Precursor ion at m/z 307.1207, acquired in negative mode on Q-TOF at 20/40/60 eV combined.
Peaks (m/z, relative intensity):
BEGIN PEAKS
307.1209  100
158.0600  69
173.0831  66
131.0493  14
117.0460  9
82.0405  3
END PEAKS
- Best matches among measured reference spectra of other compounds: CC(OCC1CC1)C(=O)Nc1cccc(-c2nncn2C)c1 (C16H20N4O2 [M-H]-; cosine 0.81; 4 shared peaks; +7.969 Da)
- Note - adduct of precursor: [M-H]-
- Neutral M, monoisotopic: 308.1273
- Which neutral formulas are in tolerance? C17H16N4O2 (+2.1 ppm), C9H20N6O4S (+4.2 ppm), C8H19F3N4O5 (-9.0 ppm); 36 CHNOPSFCl formulas within 10 ppm
- Which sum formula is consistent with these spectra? C17H16N4O2
- From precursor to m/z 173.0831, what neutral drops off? C8H6O2
- Can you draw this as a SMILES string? Cn1cnc(-c2cccc(NC(=O)Cc3ccc(O)cc3)c2)n1
